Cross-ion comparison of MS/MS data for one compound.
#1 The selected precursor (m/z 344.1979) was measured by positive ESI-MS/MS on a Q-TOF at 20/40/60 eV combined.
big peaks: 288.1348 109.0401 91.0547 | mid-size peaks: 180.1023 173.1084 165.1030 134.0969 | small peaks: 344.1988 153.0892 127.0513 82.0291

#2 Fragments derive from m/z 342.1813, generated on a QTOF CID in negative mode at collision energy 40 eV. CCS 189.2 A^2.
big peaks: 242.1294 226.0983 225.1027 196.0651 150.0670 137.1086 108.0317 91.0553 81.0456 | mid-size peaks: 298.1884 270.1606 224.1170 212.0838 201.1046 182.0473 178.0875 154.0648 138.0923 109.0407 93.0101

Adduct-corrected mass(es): 343.1906 from 344.1979 as [M+H]+; 343.1886 from 342.1813 as [M-H]-.
{"formula": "C19H25N3O3", "fragments": "from the [M-H]- precursor, 242.1294 C14H16N3O-; 225.1027 C14H13N2O-; 150.0670 C7H8N3O-; 137.1086 C8H13N2-; 81.0456 C4H5N2-", "smiles": "C(=O)(c1cnn(C(C)(C)C)c1C)N(Cc1ccccc1)C(C)C(=O)O"}
